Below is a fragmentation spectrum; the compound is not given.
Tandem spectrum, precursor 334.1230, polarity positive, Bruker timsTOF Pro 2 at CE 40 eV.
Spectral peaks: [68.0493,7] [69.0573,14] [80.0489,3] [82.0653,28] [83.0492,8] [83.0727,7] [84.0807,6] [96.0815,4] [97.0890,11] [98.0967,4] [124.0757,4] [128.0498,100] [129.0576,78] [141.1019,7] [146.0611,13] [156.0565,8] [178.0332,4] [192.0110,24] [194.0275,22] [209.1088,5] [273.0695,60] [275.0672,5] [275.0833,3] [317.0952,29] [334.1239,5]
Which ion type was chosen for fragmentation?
[M+H]+
If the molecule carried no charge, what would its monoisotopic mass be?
333.1147
What's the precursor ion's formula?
C16H20N3O3S+
Label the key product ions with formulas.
317.0952 C16H17N2O3S+, 273.0695 C14H13N2O2S+, 194.0275 C9H8NO2S+, 192.0110 C9H6NO2S+, 129.0576 C9H7N+, 128.0498 C9H6N+, 82.0653 C5H8N+, 69.0573 C4H7N+
Identify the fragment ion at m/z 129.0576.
C9H7N+
Which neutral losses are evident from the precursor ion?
H3N (ammonia) to 317.0952
Q: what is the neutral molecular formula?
C16H19N3O3S
What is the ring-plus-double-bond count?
9
Functional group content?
amide; sulfonamide; benzene ring; pyridine; piperidine
Compound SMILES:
NC(=O)CC1CCN(S(=O)(=O)c2cccc3ccncc23)CC1
